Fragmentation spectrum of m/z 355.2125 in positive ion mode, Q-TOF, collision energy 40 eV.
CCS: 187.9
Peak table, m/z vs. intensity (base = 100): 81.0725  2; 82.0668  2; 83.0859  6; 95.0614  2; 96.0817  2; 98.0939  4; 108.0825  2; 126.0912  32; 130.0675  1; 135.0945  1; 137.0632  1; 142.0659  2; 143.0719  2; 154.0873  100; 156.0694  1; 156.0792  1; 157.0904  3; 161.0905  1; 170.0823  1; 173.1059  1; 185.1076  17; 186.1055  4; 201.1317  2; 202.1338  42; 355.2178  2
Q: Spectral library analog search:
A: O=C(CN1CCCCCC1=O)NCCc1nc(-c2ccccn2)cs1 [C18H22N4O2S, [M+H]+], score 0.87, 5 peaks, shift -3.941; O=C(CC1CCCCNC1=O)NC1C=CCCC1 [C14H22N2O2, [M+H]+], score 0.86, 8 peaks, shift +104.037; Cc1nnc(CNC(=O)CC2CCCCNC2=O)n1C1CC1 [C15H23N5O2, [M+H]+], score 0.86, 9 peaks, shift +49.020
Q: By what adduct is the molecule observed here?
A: [M+H]+
Q: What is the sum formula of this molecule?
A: C20H26N4O2
Q: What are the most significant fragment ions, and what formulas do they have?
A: 202.1338 C12H16N3+; 154.0873 C8H12NO2+; 126.0912 C7H12NO+
Q: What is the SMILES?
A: CN(C)c1cc(CNC(=O)CC2CCCCNC2=O)c2ccccc2n1
